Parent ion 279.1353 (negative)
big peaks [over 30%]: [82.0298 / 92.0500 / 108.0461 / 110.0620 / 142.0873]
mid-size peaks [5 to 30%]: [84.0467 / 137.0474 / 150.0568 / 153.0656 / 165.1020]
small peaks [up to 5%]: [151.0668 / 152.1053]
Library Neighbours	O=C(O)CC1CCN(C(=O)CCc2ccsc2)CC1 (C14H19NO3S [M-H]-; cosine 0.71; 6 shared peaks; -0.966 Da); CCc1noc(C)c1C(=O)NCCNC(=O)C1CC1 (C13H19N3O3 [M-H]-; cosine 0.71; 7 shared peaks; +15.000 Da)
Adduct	[M-H]-
Formula	C14H20N2O4
Fragments	142.0873 C7H12NO2-; 110.0620 C6H8NO-; 108.0461 C6H6NO-; 92.0500 C6H6N-; 82.0298 C4H4NO-
Smiles	Cc1cc(CCC(=O)N2CCC(CC(=O)O)CC2)no1
Instrument	Bruker timsTOF Pro 2
Collision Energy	40 eV
Ccs	177.1
